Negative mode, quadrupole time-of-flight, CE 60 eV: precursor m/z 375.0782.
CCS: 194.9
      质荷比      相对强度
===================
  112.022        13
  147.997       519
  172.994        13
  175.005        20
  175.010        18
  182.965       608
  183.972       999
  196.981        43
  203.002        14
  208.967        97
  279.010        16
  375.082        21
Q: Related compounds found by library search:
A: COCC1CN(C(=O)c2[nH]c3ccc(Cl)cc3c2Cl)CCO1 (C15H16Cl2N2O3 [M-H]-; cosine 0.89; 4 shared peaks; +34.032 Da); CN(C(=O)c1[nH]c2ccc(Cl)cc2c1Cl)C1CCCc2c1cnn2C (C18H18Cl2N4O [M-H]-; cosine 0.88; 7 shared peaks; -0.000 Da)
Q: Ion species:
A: [M-H]-
Q: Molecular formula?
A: C18H18Cl2N4O
Q: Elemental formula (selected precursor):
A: C18H17Cl2N4O-
Q: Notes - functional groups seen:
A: amide; benzene ring; indole; pyrrolidine; pyrazole; aryl chloride
Q: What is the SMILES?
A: Cc1nn(C)cc1C1CCCN1C(=O)c1[nH]c2ccc(Cl)cc2c1Cl
Q: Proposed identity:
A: 3,5-dichloro-2-[2-(1,3-dimethyl-1H-pyrazol-4-yl)pyrrolidine-1-carbonyl]-1H-indole
